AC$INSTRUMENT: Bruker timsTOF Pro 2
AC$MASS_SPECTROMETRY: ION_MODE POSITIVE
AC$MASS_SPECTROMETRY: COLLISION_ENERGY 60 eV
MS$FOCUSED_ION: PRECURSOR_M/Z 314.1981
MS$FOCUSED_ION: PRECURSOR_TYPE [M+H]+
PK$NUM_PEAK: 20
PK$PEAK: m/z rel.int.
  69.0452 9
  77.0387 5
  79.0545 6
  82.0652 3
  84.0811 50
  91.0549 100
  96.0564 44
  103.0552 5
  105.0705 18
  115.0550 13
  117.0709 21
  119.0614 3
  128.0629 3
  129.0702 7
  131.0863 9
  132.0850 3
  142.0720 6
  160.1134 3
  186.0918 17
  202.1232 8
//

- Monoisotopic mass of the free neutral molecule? 313.1903
- Annotated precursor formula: C17H24N5O+
- Identify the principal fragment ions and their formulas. 96.0564 C4H6N3+, 91.0549 C7H7+, 84.0811 C5H10N+
- Give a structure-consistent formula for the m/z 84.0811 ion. C5H10N+
- The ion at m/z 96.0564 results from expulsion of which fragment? C13H18N2O
- Any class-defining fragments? 91.0549 = benzyl/tropylium
- From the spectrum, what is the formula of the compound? C17H23N5O
- From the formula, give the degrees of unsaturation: 9
- Substructure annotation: urea, benzene ring, pyrrolidine
- What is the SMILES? n1(C)cnc(CNC(=O)N2CCCC2(C)Cc2ccccc2)n1
